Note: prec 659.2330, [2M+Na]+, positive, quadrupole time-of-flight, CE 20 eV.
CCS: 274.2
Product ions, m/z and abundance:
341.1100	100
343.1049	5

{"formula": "C14H20F2N2O2S"}
